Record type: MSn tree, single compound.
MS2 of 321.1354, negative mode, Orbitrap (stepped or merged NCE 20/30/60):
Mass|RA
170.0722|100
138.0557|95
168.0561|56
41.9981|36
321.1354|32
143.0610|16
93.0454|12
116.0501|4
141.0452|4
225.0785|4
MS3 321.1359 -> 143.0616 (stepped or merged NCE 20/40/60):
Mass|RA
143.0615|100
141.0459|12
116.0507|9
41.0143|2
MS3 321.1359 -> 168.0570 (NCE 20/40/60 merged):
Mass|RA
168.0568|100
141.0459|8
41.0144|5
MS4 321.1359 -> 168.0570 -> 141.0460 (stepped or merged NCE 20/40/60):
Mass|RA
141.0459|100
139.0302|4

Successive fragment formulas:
C18H17N4O2- -(C9H10N2O2)-> C9H7N2-
C18H17N4O2- -(C8H11NO2)-> C10H6N3- -(CHN)-> C9H5N2-
Q: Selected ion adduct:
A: [M-H]-
Q: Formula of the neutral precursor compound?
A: C18H18N4O2
Q: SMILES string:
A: Cc1cc(C(=O)N2CCc3[nH]cnc3C2c2cccnc2)oc1C
